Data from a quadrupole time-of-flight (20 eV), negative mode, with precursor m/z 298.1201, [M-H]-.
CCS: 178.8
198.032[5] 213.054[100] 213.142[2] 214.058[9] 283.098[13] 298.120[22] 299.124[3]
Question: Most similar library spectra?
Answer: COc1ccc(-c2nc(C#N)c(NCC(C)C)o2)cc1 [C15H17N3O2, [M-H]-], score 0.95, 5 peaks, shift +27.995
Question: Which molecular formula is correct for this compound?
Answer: C16H17N3O3
Question: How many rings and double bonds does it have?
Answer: 10
Question: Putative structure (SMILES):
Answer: COc1ccc(-c2nc(C#N)c(NCC3CCCO3)o2)cc1
